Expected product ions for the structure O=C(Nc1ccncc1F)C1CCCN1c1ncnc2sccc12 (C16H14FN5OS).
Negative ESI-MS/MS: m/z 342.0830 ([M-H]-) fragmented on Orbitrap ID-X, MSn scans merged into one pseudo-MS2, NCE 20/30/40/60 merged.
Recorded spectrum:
strong (>30%): 108.033 111.036 119.025 131.061 160.088 342.082
medium (5-30%): 294.045
